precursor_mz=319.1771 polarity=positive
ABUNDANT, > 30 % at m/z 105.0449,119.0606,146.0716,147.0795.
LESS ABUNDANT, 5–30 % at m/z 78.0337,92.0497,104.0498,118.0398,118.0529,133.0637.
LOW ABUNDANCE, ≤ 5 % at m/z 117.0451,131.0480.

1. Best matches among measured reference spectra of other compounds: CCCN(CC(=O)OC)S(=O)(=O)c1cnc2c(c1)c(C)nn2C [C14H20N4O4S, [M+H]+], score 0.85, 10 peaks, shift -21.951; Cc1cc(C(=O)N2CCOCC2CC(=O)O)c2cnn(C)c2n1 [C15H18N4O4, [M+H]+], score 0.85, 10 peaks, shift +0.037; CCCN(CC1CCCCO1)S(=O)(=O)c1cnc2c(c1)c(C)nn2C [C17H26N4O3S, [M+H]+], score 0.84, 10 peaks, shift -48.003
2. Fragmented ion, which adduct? [M+H]+
3. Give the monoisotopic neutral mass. 318.1692
4. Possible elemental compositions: C16H22N4O3 (+2.0 ppm), C14H24F2N4S (+2.7 ppm), C11H23ClN8O (+4.7 ppm), C10H23N8O2P (+5.2 ppm), C14H21F3N4O (+9.7 ppm); 23 CHNOPSFCl formulas within 10 ppm
5. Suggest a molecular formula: C16H22N4O3
6. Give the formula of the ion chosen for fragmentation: C16H23N4O3+
7. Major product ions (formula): 146.0716 C8H8N3+, 117.0451 C7H5N2+, 92.0497 C6H6N+, 78.0337 C5H4N+
8. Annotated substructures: amide; methoxy; pyridine; pyrrolidine; pyrazole
9. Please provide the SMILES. COCC1CC(OC)CN1C(=O)c1cc(C)nc2c1cnn2C
10. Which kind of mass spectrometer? Bruker timsTOF Pro 2
11. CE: 60 eV
12. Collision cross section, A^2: 175.8
